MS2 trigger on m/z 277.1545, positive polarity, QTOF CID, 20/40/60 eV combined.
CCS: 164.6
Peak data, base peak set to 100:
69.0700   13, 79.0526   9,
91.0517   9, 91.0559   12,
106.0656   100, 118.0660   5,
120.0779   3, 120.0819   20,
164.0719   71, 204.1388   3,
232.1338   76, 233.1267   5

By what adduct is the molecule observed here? [M+H]+
Q: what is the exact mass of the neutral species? 276.1474
Which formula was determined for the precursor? C15H21N2O3+
Major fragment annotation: 232.1338 C14H18NO2+; 164.0719 C9H10NO2+; 120.0819 C8H10N+; 118.0660 C8H8N+; 106.0656 C7H8N+; 91.0559 C7H7+; 79.0526 C6H7+; 69.0700 C5H9+
Losses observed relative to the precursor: CH3NO (formamide (or NH3 + CO)) to 232.1338
Motif-indicating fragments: 91.0559 = benzyl/tropylium
Which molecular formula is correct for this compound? C15H20N2O3
Rings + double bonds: 7
Translate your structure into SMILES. NC(=O)C(NC(=O)COC1CCCC1)c1ccccc1
